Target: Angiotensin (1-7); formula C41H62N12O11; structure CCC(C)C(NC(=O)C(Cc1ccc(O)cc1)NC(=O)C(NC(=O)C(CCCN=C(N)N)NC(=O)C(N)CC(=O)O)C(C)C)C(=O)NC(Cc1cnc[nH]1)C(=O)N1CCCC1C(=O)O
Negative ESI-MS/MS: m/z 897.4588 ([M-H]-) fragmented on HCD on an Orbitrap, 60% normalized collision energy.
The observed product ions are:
```text
x:172.1087 ab:824
x:162.0556 ab:859
x:155.0822 ab:662
x:141.0665 ab:928
x:137.0716 ab:1000
x:119.0497 ab:746
x:98.0243 ab:680 ann:C4H4NO2-
x:96.0087 ab:979 ann:C4H2NO2-
```
